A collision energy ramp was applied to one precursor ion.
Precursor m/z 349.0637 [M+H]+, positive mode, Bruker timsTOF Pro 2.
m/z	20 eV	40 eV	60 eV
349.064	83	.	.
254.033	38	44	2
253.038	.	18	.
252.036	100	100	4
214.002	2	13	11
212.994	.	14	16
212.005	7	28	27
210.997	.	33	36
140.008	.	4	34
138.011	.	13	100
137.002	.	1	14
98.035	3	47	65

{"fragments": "252.036 C11H11ClN3S+, 212.005 C8H7ClN3S+, 98.035 C3H4N3O+", "formula": "C14H13ClN6OS", "smiles": "C=CCn1c(SCc2nc(=O)[nH][nH]2)nnc1-c1cccc(Cl)c1"}
